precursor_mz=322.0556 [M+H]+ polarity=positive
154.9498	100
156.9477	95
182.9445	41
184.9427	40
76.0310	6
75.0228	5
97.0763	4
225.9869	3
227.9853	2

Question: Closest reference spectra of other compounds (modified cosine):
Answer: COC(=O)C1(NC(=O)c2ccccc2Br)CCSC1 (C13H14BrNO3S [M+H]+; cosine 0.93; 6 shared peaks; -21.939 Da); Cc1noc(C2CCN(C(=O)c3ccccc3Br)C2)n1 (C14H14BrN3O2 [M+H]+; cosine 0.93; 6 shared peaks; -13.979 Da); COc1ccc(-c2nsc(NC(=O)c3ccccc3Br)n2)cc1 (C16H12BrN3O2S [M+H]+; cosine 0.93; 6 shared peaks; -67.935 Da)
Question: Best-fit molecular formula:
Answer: C14H16BrN3O
Question: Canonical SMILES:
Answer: Cc1cc(C)n(CCNC(=O)c2cccc(Br)c2)n1
Question: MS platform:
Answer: Bruker timsTOF Pro 2
Question: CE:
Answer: 60 eV
Question: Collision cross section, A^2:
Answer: 168.4
